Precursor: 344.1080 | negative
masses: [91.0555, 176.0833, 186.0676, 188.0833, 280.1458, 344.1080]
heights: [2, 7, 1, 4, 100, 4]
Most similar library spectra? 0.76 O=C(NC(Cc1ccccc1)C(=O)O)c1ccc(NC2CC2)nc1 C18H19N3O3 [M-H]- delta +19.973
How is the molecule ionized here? [M-H]-
Theoretical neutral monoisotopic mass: 345.1147
Formula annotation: C17H19N3O3S
Give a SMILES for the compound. Cc1cc2c(cc1NC(=O)Cc1ccccc1)N(C)S(=O)(=O)N2C
Instrument: Orbitrap ID-X
Energy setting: NCE 15%
